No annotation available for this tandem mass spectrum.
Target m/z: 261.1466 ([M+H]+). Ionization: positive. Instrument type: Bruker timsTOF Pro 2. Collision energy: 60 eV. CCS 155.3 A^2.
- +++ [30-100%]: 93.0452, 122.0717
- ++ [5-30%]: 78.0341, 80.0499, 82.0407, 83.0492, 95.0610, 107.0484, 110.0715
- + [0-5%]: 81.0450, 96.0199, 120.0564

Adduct [M+H]+ -> M = 261.1466 - 1.0073 = 260.1393 Da
Candidates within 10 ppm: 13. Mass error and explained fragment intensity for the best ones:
C9H17FN6O2 -1.5 ppm, 100%
C12H16N6O +2.9 ppm, 100%
C10H21N4O2P -3.4 ppm, 98%
Parsimony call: C12H16N6O (+2.9 ppm, RDBE 8) beats C9H17FN6O2, which covers the fragments equally but needs more heteroatom kinds.
Top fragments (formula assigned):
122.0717 C6H8N3+, loss of C6H9N3O
110.0715 C5H8N3+, loss of C7H9N3O
96.0199 C3H2N3O+, loss of C9H15N3
95.0610 C5H7N2+, loss of C7H10N4O
93.0452 C5H5N2+, loss of C7H12N4O
83.0492 C5H7O+, loss of C7H10N6
82.0407 C3H4N3+, loss of C9H13N3O
80.0499 C5H6N+, loss of C7H11N5O
78.0341 C5H4N+, loss of C7H13N5O
Assign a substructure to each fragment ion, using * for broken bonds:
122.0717 *CNc1ncc(C)cn1
110.0715 *Nc1ncc(C)cn1
96.0199 *OC(*)c1ncn[nH]1
95.0610 *c1ncc(C)cn1
Formula C12H16N6O - structure Cc1cnc(NCC2CCOC2c2ncn[nH]2)nc1.
A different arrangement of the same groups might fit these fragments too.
